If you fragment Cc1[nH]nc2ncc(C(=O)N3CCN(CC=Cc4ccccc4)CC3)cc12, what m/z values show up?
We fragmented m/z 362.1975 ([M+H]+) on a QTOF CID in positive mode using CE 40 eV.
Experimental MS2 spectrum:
strong (>30%): 117.0701
medium (5-30%): 91.0544 115.0545
CCS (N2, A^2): 204.1
